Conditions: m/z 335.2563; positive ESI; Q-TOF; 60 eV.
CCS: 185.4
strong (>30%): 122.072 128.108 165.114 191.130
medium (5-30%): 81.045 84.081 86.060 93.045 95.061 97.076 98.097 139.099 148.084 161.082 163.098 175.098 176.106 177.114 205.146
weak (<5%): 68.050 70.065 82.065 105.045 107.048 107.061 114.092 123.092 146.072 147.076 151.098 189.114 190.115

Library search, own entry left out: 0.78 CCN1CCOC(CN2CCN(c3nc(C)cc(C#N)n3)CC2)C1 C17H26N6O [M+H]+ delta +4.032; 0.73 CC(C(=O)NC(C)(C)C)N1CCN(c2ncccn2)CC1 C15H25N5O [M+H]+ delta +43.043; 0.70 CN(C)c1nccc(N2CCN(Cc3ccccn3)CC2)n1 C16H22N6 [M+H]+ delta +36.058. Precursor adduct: [M+H]+. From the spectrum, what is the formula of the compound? C17H30N6O. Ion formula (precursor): C17H31N6O+. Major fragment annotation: 191.130 C10H15N4+; 165.114 C8H13N4+; 128.108 C7H14NO+. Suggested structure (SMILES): CC(CN1CCOCC1)N1CCN(c2ccnc(N(C)C)n2)CC1.
